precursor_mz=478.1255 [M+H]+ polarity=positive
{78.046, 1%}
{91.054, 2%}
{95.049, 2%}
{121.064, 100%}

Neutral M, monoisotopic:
477.1181
Molecular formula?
C25H23N3O3S2
Exercise: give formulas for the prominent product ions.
121.064 C8H9O+
Diagnostic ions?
121.064 = methoxybenzyl, 91.054 = benzyl/tropylium
Predicted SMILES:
COc1ccc(Cn2c(SCC(=O)N3CCCc4ccccc43)nc3ccsc3c2=O)cc1
Which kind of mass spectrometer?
Orbitrap ID-X
Collision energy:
NCE 60%
